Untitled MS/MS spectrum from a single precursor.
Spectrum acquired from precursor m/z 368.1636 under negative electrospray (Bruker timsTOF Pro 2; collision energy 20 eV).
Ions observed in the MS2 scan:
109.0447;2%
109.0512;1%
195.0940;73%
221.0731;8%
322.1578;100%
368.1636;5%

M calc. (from [M+HCOO]-): 368.1636 - 44.9982 = 323.1654 Da
Taking C16H22FN3O3 from the 30 candidates at 10 ppm (+2.7 ppm error, RDBE 7).
Product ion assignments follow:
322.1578 C16H21FN3O3-, loss of formic acid from the adduct (CH2O2)
221.0731 C11H10FN2O2-, loss of C6H13NO3
195.0940 C10H12FN2O-, loss of C7H11NO4
Substructure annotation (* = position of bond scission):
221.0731 *C(=O)NCCNC(=O)Cc1ccc(F)cc1
195.0940 *NCCNC(=O)Cc1ccc(F)cc1
It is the C16H22FN3O3 compound drawn as O=C(Cc1ccc(F)cc1)NCCNC(=O)NCC1CCCO1.
